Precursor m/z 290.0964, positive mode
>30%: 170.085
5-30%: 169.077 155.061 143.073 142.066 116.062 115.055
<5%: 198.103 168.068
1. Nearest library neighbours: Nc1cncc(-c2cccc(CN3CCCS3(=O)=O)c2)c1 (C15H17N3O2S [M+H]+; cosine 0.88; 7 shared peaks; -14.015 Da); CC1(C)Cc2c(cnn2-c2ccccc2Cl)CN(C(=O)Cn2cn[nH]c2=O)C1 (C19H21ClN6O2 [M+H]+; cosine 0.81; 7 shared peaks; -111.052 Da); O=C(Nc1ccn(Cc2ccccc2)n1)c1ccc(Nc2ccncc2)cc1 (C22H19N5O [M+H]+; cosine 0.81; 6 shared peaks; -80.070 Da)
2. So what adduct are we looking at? [M+H]+
3. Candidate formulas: C9H18F3N3S2 (-1.0 ppm), C14H15N3O2S (+2.2 ppm), C11H13F6NO (-3.5 ppm), C13H17ClFNO3 (+3.5 ppm), C10H21ClFNO3S (-8.1 ppm); 40 CHNOPSFCl formulas within 10 ppm
4. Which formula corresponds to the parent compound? C14H15N3O2S
5. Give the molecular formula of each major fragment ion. 170.085 C11H10N2+, 169.077 C11H9N2+, 115.055 C9H7+
6. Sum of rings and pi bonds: 9
7. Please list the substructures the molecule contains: sulfonamide; benzene ring; pyrimidine
8. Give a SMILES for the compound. O=S1(=O)CCCN1Cc1cccc(-c2cncnc2)c1
9. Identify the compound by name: 2-{[3-(pyrimidin-5-yl)phenyl]methyl}-1lambda6,2-thiazolidine-1,1-dione
10. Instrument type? Bruker timsTOF Pro 2
11. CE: 60 eV
12. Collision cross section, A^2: 166.6
